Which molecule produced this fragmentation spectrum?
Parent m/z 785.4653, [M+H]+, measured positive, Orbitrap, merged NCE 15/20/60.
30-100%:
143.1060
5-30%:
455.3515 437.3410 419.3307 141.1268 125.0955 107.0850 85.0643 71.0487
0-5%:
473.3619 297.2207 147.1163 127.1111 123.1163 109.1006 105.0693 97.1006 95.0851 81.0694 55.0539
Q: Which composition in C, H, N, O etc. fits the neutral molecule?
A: C41H68O14
Q: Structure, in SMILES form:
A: CC(C)(O)C1CCC(C)(C2C(O)CC3(C)C4CC(OC5OC(CO)C(O)C(O)C5O)C5C(C)(C)C(OC6OCC(O)C(O)C6O)CCC56CC46CCC23C)O1
Q: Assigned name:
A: Astragaloside IV
